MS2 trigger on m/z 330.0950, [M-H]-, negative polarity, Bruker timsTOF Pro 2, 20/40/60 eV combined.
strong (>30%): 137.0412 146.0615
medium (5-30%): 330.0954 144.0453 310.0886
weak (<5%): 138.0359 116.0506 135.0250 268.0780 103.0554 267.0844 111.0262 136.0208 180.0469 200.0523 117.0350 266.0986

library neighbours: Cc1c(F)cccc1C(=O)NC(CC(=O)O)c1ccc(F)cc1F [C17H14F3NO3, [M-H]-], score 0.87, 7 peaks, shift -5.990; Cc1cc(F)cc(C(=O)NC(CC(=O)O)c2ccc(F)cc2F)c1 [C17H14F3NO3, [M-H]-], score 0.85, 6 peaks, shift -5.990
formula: C18H15F2NO3
groups: carboxylic acid; amide; benzene ring; aryl fluoride
smiles: O=C(O)CC(NC(=O)C1Cc2ccccc21)c1ccc(F)cc1F
